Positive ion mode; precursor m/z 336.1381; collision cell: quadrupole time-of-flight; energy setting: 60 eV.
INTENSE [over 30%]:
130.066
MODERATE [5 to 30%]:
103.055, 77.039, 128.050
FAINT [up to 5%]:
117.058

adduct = [M+H]+
formula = C16H21N3O3S
smiles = CCS(=O)(=O)N1CCN(C(=O)Cn2ccc3ccccc32)CC1
name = 1-[4-(ethanesulfonyl)piperazin-1-yl]-2-(1H-indol-1-yl)ethan-1-one
